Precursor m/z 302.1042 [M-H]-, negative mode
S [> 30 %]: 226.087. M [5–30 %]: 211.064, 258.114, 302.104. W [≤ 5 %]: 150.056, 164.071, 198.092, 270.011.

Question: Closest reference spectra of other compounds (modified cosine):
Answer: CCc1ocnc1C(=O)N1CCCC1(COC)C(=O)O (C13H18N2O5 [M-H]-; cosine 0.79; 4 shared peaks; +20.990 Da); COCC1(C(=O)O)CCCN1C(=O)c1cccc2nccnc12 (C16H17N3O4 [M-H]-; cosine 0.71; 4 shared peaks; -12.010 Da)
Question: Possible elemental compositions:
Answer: C9H23ClN3O4P (0.0 ppm), C9H14F5N5O (-1.2 ppm), C16H17NO5 (+2.7 ppm), C9H15ClFN9 (-2.7 ppm); 18 CHNOPSFCl formulas within 5 ppm
Question: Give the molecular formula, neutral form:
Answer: C16H17NO5
Question: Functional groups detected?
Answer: carboxylic acid; amide; methoxy; benzene ring; furan
Question: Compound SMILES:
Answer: COc1ccc(C)cc1C(=O)NCc1cc(C(=O)O)c(C)o1
Question: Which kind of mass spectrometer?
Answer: Orbitrap ID-X
Question: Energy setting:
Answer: 20% (normalized)
